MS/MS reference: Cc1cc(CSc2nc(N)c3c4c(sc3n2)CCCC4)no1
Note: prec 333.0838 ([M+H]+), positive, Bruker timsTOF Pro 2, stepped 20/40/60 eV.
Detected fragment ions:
[
96.0449 -> 6
150.0274 -> 15
163.0332 -> 25
177.0486 -> 7
178.0558 -> 7
179.0642 -> 7
189.0470 -> 4
191.0645 -> 55
193.0612 -> 4
204.0594 -> 8
222.0166 -> 3
236.0315 -> 8
237.0385 -> 10
238.0442 -> 10
250.0470 -> 17
333.0848 -> 100
]
Collision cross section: 174.4
